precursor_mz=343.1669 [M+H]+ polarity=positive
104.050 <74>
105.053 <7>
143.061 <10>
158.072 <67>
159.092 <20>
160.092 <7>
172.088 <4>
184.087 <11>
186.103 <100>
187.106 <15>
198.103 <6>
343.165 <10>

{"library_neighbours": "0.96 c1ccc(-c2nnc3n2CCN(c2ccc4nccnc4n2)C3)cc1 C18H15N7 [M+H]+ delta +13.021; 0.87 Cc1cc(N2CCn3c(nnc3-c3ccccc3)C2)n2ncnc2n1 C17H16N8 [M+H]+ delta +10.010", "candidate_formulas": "C18H27ClO4 (-0.5 ppm), C20H18N6 (+1.0 ppm), C14H31O5PS (-9.8 ppm); 56 CHNOPSFCl formulas within 10 ppm", "formula": "C20H18N6", "fragments": "198.103 C12H12N3+, 186.103 C11H12N3+, 184.087 C11H10N3+, 158.072 C9H8N3+, 143.061 C9H7N2+", "smiles": "Cc1ccc2ncnc(N3CCn4c(nnc4-c4ccccc4)C3)c2c1", "instrument": "Bruker timsTOF Pro 2", "collision_energy": "40 eV", "ccs": "185.2"}
